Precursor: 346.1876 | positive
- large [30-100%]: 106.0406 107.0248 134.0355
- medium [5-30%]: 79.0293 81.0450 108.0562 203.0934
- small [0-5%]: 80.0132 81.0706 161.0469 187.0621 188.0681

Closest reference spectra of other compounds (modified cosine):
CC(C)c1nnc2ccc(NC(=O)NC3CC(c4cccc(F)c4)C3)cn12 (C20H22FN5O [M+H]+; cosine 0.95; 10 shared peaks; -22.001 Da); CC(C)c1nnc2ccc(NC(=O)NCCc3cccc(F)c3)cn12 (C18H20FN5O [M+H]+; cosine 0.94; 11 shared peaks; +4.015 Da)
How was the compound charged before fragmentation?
[M+H]+
What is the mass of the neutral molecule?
345.1801
Formulas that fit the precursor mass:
C17H23N5O3 (+0.7 ppm), C14H30ClF2N3S (-4.0 ppm), C9H28ClN9OS (-6.6 ppm), C12H29FN3O5P (-7.4 ppm), C12H29F2N5S2 (-8.5 ppm); 37 CHNOPSFCl formulas within 10 ppm
Neutral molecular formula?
C17H23N5O3
Exercise: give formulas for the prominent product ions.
203.0934 C10H11N4O+; 81.0450 C4H5N2+; 79.0293 C4H3N2+
Which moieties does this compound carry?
carboxylic acid; urea; pyridine
Compound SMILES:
CC(C)c1nnc2ccc(NC(=O)NC3CCC(C(=O)O)CC3)cn12
Which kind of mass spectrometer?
Bruker timsTOF Pro 2
Which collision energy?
60 eV
CCS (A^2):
190.2
